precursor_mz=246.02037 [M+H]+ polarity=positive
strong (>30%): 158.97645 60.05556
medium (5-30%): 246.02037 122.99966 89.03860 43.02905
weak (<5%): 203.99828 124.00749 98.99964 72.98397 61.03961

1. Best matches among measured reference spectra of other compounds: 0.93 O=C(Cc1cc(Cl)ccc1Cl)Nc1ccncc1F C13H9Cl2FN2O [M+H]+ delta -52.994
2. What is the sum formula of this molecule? C9H9Cl2N3O
3. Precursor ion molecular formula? C9H10Cl2N3O+
4. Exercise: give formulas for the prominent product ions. 158.97645 C7H5Cl2+, 122.99966 C7H4Cl+, 89.03860 C7H5+, 60.05556 CH6N3+, 43.02905 CH3N2+
5. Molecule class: Benzene and substituted derivatives / Halobenzenes
6. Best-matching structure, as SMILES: NC(N)=NC(=O)Cc1c(Cl)cccc1Cl
7. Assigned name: guanfacine
8. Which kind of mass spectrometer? Orbitrap ID-X, MSn scans merged into one pseudo-MS2
9. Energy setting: NCE 20/30/40/60 merged
